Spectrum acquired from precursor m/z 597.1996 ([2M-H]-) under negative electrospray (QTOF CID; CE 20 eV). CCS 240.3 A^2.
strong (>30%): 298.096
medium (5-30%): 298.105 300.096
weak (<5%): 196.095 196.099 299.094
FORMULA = C13H18ClN3O3
GROUPS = carboxylic acid; amide; piperidine; pyrazole; aryl chloride
SMILES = CC1CCC(C(=O)O)CN1C(=O)CCn1cc(Cl)cn1
